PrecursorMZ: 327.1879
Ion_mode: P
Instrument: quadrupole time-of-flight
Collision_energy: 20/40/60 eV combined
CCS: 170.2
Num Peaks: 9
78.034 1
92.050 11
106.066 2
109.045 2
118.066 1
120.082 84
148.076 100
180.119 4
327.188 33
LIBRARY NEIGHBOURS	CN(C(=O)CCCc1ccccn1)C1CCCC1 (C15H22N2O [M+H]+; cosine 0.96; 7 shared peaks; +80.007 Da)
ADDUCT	[M+H]+
NEUTRAL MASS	326.1794
FORMULA	C20H23FN2O
FRAGMENTS	180.119 C11H15FN+, 148.076 C9H10NO+
NAME	1-{2-[(3-fluorophenyl)methyl]pyrrolidin-1-yl}-4-(pyridin-2-yl)butan-1-one
SMILES	O=C(CCCc1ccccn1)N1CCCC1Cc1cccc(F)c1
